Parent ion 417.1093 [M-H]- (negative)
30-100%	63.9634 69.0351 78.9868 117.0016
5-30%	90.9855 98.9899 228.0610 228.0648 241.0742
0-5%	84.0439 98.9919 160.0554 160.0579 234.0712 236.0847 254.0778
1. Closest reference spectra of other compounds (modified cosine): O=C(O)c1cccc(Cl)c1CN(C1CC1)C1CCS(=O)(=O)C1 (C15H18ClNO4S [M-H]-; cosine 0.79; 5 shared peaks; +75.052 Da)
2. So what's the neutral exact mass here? 418.1163
3. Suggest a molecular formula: C21H20F2N2O3S
4. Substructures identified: amide, sulfone, benzene ring, indole, aryl fluoride
5. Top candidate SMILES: O=C(CCc1c(-c2ccc(F)cc2)[nH]c2ccc(F)cc12)NC1CCS(=O)(=O)C1
6. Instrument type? Bruker timsTOF Pro 2
7. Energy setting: 60 eV
8. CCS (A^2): 189.7
